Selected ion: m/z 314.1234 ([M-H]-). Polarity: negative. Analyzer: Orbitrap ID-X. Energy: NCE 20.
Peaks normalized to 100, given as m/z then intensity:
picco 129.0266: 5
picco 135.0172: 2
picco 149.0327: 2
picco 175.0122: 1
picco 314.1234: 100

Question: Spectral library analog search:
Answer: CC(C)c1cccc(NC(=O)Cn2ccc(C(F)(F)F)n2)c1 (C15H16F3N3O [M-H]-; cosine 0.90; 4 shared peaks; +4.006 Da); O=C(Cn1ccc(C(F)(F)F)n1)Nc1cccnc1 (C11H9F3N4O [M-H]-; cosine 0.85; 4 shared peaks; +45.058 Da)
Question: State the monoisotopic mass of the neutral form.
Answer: 315.1307
Question: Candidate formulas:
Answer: C13H16F3N5O (-0.1 ppm), C15H22FNO3S (+0.7 ppm), C10H23ClFN5OS (+3.5 ppm), C14H21NO7 (-3.6 ppm), C10H17N7O5 (+4.9 ppm); 19 CHNOPSFCl formulas within 5 ppm
Question: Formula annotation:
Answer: C13H16F3N5O
Question: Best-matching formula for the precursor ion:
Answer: C13H15F3N5O-
Question: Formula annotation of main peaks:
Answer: 129.0266 C5H3F2N2-
Question: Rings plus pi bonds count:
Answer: 7
Question: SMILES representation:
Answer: CCCCn1nccc1NC(=O)Cn1ccc(C(F)(F)F)n1
